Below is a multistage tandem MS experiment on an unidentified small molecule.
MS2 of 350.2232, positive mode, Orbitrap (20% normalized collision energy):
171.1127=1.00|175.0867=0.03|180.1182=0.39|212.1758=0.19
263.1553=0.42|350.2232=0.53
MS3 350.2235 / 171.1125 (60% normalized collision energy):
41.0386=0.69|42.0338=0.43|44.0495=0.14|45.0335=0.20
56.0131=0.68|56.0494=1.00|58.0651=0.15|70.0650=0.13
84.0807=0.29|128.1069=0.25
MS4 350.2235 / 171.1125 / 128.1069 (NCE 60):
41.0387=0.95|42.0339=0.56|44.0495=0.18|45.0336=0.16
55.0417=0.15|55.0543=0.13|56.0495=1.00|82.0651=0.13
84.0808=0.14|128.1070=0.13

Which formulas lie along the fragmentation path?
C19H29FN3O2+, minus C11H14FN gives C8H15N2O2+, minus CHNO gives C7H14NO+
1. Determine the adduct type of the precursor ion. [M+H]+
2. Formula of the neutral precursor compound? C19H28FN3O2
3. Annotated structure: CC(CN1CCOCC1)NC(=O)N1CCCC1Cc1ccc(F)cc1
